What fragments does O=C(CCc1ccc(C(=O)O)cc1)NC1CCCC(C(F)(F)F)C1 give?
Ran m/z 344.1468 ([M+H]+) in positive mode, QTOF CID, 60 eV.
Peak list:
77.039:34 79.054:23 91.054:48 103.055:98 105.070:65 107.050:70 109.045:37 111.061:29 131.049:100 135.045:58 149.061:7 176.071:7
CCS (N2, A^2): 181.4
